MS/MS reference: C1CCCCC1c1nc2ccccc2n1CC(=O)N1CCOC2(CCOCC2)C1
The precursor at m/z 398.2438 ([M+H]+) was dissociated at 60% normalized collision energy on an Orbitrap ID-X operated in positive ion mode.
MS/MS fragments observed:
56.0493 303 = C3H6N+; 67.0540 317 = C5H7+; 69.0697 194 = C5H9+; 70.0648 116 = C4H8N+; 72.0805 138 = C4H10N+; 79.0540 143 = C6H7+; 97.0646 1000 = C6H9O+; 112.0755 723 = C6H10NO+
126.0912 153 = C7H12NO+; 131.0602 101 = C8H7N2+; 145.0759 116 = C9H9N2+; 156.1017 155 = C8H14NO2+; 159.0916 154 = C10H11N2+; 170.1176 988 = C9H16NO2+; 171.0916 133 = C11H11N2+; 185.1074 216 = C12H13N2+
199.1231 328 = C13H15N2+; 213.1389 634 = C14H17N2+; 241.1338 408 = C15H17N2O+; 398.2450 401 = C23H32N3O3+
